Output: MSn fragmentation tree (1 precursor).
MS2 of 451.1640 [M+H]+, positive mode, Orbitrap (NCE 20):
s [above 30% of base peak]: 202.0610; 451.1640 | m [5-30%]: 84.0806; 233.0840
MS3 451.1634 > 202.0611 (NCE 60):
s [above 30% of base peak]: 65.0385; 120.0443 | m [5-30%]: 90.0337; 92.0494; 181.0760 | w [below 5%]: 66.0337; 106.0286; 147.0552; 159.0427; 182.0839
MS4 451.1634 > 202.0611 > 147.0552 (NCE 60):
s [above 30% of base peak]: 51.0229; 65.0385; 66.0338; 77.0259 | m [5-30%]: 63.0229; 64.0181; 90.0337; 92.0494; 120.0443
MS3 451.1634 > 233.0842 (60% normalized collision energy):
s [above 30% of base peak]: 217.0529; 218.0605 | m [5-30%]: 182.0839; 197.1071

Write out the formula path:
C23H24ClN6O2+ -(C13H16ClN3)-> C10H8N3O2+ -(C2HNO)-> C8H7N2O+
C23H24ClN6O2+ -(C10H10N4O2)-> C13H14ClN2+
1. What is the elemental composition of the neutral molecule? C23H23ClN6O2
2. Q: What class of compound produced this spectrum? Organoheterocyclic compounds > Azoles > Triazoles
3. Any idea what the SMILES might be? Clc1ccc2[nH]c(C3(C)CCCN3C(=O)c3cc(OC)ccc3-n3nccn3)nc2c1C
4. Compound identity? Nemorexant
